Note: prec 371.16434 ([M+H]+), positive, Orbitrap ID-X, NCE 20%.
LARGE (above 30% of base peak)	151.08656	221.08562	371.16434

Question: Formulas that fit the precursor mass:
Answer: C18H22N6OS (-1.4 ppm), C15H20F2N6O3 (+1.5 ppm), C12H24ClF5N4O (+3.2 ppm), C20H22F4O2 (+4.0 ppm); 42 CHNOPSFCl formulas within 5 ppm
Question: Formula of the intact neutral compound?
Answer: C18H22N6OS
Question: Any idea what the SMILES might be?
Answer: CC(C)(C)c1[nH]ncc1C(=O)N1CCN(c2ncnc3sccc23)CC1
